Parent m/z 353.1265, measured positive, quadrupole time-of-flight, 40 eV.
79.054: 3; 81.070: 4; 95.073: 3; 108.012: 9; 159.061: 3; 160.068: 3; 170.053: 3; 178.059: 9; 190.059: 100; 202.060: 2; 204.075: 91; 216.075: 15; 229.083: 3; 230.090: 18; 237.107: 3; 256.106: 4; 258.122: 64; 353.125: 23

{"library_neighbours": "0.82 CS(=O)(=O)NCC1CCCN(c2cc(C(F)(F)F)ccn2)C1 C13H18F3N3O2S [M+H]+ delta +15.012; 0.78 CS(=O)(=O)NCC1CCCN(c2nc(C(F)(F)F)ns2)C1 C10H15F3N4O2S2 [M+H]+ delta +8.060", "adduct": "[M+H]+", "candidate_formulas": "C9H23Cl2FN6O3 (-0.1 ppm), C13H19F3N4O2S (+3.2 ppm), C13H14F2N8O2 (-4.4 ppm), C8H20ClF3N8S (+5.7 ppm), C14H25ClN2O4S (-8.9 ppm); 88 CHNOPSFCl formulas within 10 ppm", "formula": "C13H19F3N4O2S", "precursor_ion": "C13H20F3N4O2S+", "smiles": "Cc1cc(C(F)(F)F)nc(N2CCC(CNS(C)(=O)=O)CC2)n1", "name": "N-({1-[4-methyl-6-(trifluoromethyl)pyrimidin-2-yl]piperidin-4-yl}methyl)methanesulfonamide"}
